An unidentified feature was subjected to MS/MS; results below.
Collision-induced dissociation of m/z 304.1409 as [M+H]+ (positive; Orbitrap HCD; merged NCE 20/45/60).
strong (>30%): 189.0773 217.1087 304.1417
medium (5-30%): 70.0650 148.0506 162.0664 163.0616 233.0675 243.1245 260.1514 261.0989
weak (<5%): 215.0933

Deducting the [M+H]+ adduct from the precursor gives 304.1409 - 1.0073 = 303.1336 Da.
Tolerance 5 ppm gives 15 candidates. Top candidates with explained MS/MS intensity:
C14H17N5O3 +1.6 ppm, 100%
C14H25NO2S2 +3.1 ppm, 87%
C10H21F3N3O2P +4.2 ppm, 94%
The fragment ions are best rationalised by C14H17N5O3 (delta +1.6 ppm, RDBE 9).
Working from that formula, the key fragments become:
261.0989 C12H13N4O3+, loss of C2H5N
260.1514 C13H18N5O+, loss of carbon dioxide (CO2)
243.1245 C13H15N4O+, loss of CH3NO2
233.0675 C10H9N4O3+, loss of C4H9N
217.1087 C11H13N4O+, loss of C3H5NO2
189.0773 C9H9N4O+, loss of C5H9NO2
162.0664 C8H8N3O+, loss of C6H10N2O2
148.0506 C7H6N3O+, loss of C7H12N2O2
70.0650 C4H8N+, loss of C10H10N4O3
Annotation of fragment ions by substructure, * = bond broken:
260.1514 *c1cn(CC)c2nc(N3CCNCC3)ncc2c1=O
233.0675 *N(*)c1ncc2c(=O)c(C(=O)O)cn(CC)c2n1
70.0650 *CCNCC*
State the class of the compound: Diazinanes / Piperazines
These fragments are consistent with pipemidic acid, C14H17N5O3 (c12cnc(N3CCNCC3)nc1n(CC)cc(C(=O)O)c2=O).
